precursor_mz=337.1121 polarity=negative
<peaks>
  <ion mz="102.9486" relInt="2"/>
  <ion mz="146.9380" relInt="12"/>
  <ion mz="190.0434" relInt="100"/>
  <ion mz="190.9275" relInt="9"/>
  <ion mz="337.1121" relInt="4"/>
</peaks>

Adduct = [M-H]-
Formula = C18H18N4OS
Rdbe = 12
Smiles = CCc1ccccc1NC(=O)Cc1csc(Nc2ccccn2)n1
Instrument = Orbitrap ID-X
Collision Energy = NCE 20%
